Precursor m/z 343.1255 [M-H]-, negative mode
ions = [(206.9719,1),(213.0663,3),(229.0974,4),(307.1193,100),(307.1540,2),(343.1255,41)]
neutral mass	344.1336
candidate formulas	C11H22F2N4O4S (-0.6 ppm), C12H26FN2O4PS (-2.1 ppm), C19H18F2N2O2 (-2.5 ppm), C14H21FN4O3S (+2.7 ppm); 36 CHNOPSFCl formulas within 5 ppm
formula	C19H18F2N2O2
instrument	Orbitrap ID-X
collision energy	NCE 20%
